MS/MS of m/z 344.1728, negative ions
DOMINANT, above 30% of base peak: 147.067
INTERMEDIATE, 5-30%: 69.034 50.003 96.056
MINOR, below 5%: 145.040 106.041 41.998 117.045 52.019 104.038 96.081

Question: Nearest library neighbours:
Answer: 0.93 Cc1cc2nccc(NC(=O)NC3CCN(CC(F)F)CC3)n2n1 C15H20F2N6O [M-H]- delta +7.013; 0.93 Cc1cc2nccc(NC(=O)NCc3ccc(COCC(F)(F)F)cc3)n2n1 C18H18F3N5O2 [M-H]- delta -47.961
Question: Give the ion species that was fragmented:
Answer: [M-H]-
Question: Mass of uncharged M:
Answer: 345.1801
Question: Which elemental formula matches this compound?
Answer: C17H23N5O3
Question: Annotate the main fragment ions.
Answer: 147.067 C7H7N4-, 69.034 C4H5O-, 50.003 C3N-
Question: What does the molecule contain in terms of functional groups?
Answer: urea, morpholine, pyrazole, pyrimidine
Question: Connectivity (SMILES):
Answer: Cc1cc2nccc(NC(=O)N3CC(C)OC4(CCOCC4)C3)n2n1
Question: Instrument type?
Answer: Orbitrap ID-X
Question: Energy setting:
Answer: NCE 60%
